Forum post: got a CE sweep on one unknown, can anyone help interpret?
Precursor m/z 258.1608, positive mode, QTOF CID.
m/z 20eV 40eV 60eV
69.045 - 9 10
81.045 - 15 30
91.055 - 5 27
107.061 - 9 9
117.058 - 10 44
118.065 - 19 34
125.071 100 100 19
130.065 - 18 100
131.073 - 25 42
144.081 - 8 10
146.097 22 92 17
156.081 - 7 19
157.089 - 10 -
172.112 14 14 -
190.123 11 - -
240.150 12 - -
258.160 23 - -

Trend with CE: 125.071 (C6H9N2O+) dominant early, 130.065 (C9H8N+) dominant late.
Which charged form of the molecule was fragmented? [M+H]+
Assign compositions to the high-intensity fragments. 240.150 C15H18N3+, 190.123 C12H16NO+, 172.112 C12H14N+, 156.081 C11H10N+, 146.097 C10H12N+, 131.073 C9H9N+, 130.065 C9H8N+, 125.071 C6H9N2O+
What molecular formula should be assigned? C15H19N3O
SMILES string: CC1CN(CC(O)Cn2cccn2)c2ccccc21
Identify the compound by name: 1-(3-methyl-2,3-dihydro-1H-indol-1-yl)-3-(1H-pyrazol-1-yl)propan-2-ol
